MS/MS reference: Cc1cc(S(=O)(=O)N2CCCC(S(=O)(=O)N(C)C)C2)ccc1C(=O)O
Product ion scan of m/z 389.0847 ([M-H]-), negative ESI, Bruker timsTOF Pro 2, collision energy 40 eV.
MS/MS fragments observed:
abundant, > 30 %: 238.091 [C12H16NO2S-]. less abundant, 5–30 %: 108.013 [C2H6NO2S-]; 154.009 [C7H6O2S-]; 155.017 [C7H7O2S-]; 170.028 [C7H8NO2S-]. low abundance, ≤ 5 %: 118.008 [C4H6O2S-]; 162.059 [C6H12NO2S-]; 255.048.
CCS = 181.4
